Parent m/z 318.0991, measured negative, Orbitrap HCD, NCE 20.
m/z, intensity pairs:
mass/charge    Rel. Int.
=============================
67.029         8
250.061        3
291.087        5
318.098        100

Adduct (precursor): [M-H]-. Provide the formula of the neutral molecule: C17H13N5O2. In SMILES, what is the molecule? COC(=O)c1cc2c([nH]c3ccccc32)c(-c2ccnc(N)n2)n1.
